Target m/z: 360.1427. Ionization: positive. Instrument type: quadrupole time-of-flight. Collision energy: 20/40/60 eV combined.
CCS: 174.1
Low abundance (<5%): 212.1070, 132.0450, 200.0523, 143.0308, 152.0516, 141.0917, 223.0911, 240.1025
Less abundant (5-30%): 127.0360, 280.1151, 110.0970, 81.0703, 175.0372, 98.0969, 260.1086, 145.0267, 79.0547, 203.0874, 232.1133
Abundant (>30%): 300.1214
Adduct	[M+H]+
Formula	C17H20F3NO4
Groups	ester, amide, methoxy, benzene ring, trifluoromethyl
Name	methyl 1-{2-[2-(trifluoromethyl)phenoxy]acetamido}cyclohexane-1-carboxylate
Smiles	COC(=O)C1(NC(=O)COc2ccccc2C(F)(F)F)CCCCC1
